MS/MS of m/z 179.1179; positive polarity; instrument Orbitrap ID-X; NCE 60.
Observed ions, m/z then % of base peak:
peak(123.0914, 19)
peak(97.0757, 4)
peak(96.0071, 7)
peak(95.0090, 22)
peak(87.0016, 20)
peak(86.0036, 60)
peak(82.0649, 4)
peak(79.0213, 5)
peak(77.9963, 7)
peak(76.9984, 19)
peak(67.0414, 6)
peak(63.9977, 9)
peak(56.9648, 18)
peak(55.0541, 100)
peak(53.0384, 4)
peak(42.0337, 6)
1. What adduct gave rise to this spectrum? [M+H-H2O]+
2. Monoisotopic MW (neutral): 196.1212
3. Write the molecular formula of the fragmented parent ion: C10H15N2O+
4. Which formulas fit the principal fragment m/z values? 123.0914 C7H11N2+, 97.0757 C5H9N2+, 55.0541 C4H7+
5. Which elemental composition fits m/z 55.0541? C4H7+
6. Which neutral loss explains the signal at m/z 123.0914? C3H4O
7. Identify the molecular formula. C10H16N2O2
8. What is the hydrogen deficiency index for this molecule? 4
9. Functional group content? carboxylic acid; pyrazole
10. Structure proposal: CC(C(=O)O)C(C)n1nc(C)cc1C
